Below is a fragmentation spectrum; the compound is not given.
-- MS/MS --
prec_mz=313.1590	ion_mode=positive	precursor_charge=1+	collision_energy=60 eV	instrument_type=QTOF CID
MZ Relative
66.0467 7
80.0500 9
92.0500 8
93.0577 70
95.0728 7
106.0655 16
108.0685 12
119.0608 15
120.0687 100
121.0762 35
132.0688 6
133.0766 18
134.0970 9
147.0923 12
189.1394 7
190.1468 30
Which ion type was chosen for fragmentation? [M+H]+. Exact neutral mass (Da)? 312.1508. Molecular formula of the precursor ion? C15H25N2O3S+. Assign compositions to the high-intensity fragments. 121.0762 C7H9N2+, 120.0687 C7H8N2+, 93.0577 C6H7N+. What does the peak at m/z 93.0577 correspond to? C6H7N+. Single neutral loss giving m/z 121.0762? C8H16O3S. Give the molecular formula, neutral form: C15H24N2O3S. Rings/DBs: 5. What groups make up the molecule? methoxy, aniline nitrogen, sulfonamide, benzene ring, piperidine. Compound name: 2-methoxy-N-[3-(4-methylpiperidin-1-yl)phenyl]ethane-1-sulfonamide. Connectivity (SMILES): COCCS(=O)(=O)Nc1cccc(N2CCC(C)CC2)c1.
